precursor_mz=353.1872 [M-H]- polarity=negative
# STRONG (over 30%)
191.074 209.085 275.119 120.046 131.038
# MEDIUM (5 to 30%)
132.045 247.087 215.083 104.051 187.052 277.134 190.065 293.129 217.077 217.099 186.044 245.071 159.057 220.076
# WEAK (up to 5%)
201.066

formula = C21H26N2O3
fragments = 275.119 C18H15N2O-; 247.087 C16H11N2O-; 215.083 C12H11N2O2-; 209.085 C14H11NO-; 191.074 C14H9N-; 132.045 C8H6NO-; 131.038 C8H5NO-; 120.046 C7H6NO-
rdbe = 10
smiles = CCN(CC(C)(C)O)C(=O)c1ccc(C)c(NC(=O)c2ccccc2)c1
instrument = Bruker timsTOF Pro 2
collision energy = 60 eV
ccs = 190.6
